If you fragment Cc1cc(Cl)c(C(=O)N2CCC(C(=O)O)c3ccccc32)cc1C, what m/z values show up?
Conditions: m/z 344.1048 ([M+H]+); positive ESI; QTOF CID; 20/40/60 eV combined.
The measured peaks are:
77.039 5 C6H5+
103.055 12 C8H7+
132.081 3 C9H10N+
139.031 15 C8H8Cl+
167.026 100 C9H8ClO+
Collision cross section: 253.8
